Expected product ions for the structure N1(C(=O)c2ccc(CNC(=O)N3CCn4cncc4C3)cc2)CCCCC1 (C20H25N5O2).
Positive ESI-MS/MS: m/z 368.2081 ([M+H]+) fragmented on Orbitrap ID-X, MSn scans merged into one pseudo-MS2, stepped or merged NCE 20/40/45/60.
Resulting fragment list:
intense, 30-100%: [122.071 [C6H8N3+] / 124.087 [C6H10N3+] / 301.130 / 368.208 [C20H26N5O2+]]
moderate, 5-30%: [81.045 [C4H5N2+] / 160.039 [C9H6NO2+] / 187.087 [C11H11N2O+] / 283.119 [C15H15N4O2+]]
